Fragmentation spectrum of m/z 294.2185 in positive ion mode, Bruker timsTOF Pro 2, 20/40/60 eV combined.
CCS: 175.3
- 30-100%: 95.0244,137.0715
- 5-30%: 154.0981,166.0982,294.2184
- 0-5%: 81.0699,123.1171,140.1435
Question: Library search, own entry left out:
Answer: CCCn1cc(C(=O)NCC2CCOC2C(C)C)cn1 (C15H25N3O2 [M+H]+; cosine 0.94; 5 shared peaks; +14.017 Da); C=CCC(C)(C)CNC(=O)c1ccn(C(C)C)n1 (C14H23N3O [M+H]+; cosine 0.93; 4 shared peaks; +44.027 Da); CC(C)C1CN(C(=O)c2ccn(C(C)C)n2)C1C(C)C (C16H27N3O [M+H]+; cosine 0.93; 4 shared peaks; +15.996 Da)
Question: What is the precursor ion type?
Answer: [M+H]+
Question: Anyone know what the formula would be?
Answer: C16H27N3O2
Question: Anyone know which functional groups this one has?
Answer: amide, pyrazole
Question: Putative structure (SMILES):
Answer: CCCn1cc(C(=O)NCC2CCOC2C(C)(C)C)cn1
